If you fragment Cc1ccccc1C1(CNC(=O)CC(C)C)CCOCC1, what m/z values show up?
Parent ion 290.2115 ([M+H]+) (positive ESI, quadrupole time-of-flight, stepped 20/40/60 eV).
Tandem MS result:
79.054 114 C6H7+
85.065 150 C5H9O+
97.065 178 C6H9O+
102.092 512 C5H12NO+
105.070 856 C8H9+
114.092 141 C6H12NO+
128.063 428 C10H8+
129.069 215 C10H9+
141.071 142 C11H9+
142.077 117 C11H10+
143.086 999 C11H11+
145.101 242 C11H13+
156.094 137 C12H12+
171.117 530 C13H15+
189.128 109 C13H17O+
198.149 185 C11H20NO2+
206.154 429 C13H20NO+
290.212 629 C18H28NO2+
CCS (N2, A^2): 170.6
